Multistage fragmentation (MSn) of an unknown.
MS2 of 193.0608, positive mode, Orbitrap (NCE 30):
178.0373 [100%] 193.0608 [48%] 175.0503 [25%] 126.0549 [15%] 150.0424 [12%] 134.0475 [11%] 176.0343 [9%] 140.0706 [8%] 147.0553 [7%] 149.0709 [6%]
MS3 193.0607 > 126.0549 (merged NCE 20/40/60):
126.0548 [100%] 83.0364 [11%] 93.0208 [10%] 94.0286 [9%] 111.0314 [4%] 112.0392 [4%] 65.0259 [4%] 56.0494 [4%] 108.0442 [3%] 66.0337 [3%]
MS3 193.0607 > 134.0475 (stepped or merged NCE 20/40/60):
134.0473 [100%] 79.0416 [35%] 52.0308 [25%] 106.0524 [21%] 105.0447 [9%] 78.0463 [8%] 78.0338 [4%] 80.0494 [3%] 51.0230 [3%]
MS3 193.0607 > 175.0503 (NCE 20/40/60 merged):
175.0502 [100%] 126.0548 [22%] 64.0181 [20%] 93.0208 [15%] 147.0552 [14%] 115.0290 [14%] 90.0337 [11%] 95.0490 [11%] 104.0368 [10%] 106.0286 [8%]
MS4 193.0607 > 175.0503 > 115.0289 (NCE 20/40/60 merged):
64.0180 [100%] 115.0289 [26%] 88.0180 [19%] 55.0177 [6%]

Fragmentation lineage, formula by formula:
C9H9N2O3+ -(C2H3O2)-> C7H6N2O+
C9H9N2O3+ -(H2O)-> C9H7N2O2+ -(C2H4O2)-> C7H3N2+
By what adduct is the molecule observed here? [M+H]+. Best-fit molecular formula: C9H8N2O3. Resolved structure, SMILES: COc1cccc2c(C(=O)O)cnn12.
